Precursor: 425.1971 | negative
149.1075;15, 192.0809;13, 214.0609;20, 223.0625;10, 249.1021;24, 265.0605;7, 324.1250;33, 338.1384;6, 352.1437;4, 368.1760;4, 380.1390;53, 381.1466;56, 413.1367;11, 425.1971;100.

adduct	[M-H]-
neutral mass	426.2056
formula	C26H26N4O2
name	MEK inhibitor
smiles	CNC(=O)c1ccc2c(C(=Nc3cccc(CN(C)C)c3)c3ccccc3)c(O)[nH]c2c1
instrument	Orbitrap ID-X
collision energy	NCE 45
